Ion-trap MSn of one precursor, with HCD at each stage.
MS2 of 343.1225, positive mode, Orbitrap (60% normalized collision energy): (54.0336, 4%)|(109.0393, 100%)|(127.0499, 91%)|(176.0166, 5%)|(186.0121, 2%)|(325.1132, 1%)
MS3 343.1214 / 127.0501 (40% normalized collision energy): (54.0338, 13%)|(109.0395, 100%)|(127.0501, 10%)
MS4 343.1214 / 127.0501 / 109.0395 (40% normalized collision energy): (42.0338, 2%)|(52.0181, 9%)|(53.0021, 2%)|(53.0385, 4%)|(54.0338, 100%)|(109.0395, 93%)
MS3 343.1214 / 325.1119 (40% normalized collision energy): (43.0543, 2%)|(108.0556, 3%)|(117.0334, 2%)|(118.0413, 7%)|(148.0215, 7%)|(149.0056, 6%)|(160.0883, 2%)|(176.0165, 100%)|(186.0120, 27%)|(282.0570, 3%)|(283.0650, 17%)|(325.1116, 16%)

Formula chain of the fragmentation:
C17H19N4O2S+, minus H2O gives C17H17N4OS+
Precursor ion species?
[M+H]+
Deduce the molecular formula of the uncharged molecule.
C17H18N4O2S
Inferred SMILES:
N(C(=O)c1ccn(C)n1)c1nc(-c2ccc(OCCC)cc2)cs1
